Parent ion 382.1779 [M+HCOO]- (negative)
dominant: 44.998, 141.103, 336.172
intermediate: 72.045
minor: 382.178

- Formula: C17H24FN3O3
- Identify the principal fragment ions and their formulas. 336.172 C17H23FN3O3-, 141.103 C7H13N2O-, 72.045 C3H6NO-
- Identify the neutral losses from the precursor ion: CH2O2 (formic acid from the adduct) to 336.172
- Substructures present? amide, urea, benzene ring, piperidine, aryl fluoride
- Write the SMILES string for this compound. CCOc1ccc(CNC(=O)N2CCCC(C(=O)NC)C2)cc1F
- MS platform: Orbitrap ID-X, MSn scans merged into one pseudo-MS2
- Which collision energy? stepped or merged NCE 15/20/40/60
